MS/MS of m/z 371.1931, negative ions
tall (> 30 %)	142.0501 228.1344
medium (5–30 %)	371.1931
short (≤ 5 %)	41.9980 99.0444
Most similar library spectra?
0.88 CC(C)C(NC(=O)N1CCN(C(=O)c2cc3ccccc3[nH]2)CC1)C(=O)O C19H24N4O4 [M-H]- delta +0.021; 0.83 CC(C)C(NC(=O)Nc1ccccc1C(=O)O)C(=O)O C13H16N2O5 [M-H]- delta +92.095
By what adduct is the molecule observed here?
[M-H]-
Elemental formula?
C16H28N4O6
For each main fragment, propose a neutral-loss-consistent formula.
228.1344 C10H18N3O3-
Notes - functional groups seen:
carboxylic acid; urea; piperazine
Suggested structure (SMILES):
CC(C)C(NC(=O)N1CCN(C(=O)NC(C(=O)O)C(C)C)CC1)C(=O)O
Which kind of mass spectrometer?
Orbitrap ID-X
CE:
20% (normalized)
